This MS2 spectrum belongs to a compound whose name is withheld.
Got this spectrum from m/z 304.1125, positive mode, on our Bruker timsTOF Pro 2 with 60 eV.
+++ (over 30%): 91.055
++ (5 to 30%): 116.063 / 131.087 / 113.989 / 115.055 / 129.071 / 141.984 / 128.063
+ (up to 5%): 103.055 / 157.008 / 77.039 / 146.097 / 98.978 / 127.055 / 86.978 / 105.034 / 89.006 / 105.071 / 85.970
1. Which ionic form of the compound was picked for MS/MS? [M+H]+
2. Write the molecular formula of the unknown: C15H17N3O2S
3. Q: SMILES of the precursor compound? COc1cnc(NC(=O)N2CCC(c3ccccc3)C2)s1
